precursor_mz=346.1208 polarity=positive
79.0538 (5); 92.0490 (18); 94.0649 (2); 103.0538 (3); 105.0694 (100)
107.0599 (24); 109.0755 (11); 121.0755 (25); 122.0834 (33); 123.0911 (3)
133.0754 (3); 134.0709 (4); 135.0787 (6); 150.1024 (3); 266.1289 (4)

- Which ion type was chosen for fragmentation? [M+H]+
- What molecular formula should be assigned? C17H19N3O3S
- Assigned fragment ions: 266.1289 C16H16N3O+, 150.1024 C8H12N3+, 133.0754 C8H9N2+, 122.0834 C7H10N2+, 121.0755 C7H9N2+, 105.0694 C8H9+, 92.0490 C6H6N+, 79.0538 C6H7+
- Structure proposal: CC(C(=O)Nc1ccc2c(c1)N(C)S(=O)(=O)N2C)c1ccccc1
- Instrument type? Orbitrap ID-X
- Collision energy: NCE 60%
